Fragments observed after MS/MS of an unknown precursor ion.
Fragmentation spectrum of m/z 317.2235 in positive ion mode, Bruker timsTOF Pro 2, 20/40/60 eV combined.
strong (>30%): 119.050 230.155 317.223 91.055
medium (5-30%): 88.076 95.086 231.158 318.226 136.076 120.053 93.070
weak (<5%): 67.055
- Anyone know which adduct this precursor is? [M+H]+
- Give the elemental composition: C19H28N2O2
- Report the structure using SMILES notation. Cc1ccc(C(=O)NCC2(N3CCOCC3)CCCCC2)cc1
